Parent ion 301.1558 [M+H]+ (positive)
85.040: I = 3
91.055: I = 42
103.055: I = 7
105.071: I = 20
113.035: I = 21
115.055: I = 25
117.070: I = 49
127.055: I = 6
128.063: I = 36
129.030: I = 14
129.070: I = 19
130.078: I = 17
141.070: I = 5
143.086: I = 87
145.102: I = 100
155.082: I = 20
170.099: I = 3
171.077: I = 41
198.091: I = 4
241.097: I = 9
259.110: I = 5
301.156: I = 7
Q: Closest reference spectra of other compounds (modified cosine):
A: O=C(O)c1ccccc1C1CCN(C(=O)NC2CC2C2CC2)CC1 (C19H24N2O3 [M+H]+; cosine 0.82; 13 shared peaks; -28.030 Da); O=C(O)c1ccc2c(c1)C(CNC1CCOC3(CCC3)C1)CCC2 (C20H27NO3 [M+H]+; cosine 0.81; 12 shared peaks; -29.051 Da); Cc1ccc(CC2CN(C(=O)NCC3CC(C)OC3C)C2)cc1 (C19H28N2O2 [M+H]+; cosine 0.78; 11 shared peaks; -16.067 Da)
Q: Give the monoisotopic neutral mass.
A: 300.1474
Q: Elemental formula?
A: C17H20N2O3
Q: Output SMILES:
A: CC(C)N1C(=O)C(=O)N(CC2CCc3ccccc3C2)C1=O
Q: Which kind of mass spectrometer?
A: Bruker timsTOF Pro 2
Q: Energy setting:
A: stepped 20/40/60 eV
Q: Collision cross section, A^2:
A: 162.6
